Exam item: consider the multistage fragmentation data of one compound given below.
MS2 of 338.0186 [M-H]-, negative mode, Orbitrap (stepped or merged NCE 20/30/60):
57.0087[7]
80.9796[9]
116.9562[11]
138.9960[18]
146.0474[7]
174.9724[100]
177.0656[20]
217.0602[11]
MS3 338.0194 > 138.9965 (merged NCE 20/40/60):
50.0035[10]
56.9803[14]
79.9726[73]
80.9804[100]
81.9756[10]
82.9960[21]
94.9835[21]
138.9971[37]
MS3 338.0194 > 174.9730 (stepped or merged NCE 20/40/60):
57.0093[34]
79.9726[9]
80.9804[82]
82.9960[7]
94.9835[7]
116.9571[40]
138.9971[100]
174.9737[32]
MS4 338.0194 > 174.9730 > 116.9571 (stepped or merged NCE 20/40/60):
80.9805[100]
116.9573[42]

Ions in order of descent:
C14H13ClN3OS2- -(C9H10ClNS)-> C5H3N2OS-
C14H13ClN3OS2- -(C9H9NS)-> C5H4ClN2OS- -(CH2N2O)-> C4H2ClS-
{"formula": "C14H14ClN3OS2", "smiles": "CC(NC(=S)NNC(=O)c1ccc(Cl)s1)c1ccccc1"}
